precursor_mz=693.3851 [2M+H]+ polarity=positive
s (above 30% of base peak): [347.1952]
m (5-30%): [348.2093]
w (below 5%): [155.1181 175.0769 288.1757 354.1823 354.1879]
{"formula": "C19H26N2O4", "fragments": "347.1952 C19H27N2O4+; 155.1181 C8H15N2O+", "smiles": "CC(CC(=O)O)N1CCN(C(=O)c2cccc3c2OCC3(C)C)CC1", "instrument": "Bruker timsTOF Pro 2", "collision_energy": "40 eV", "ccs": "262.6"}
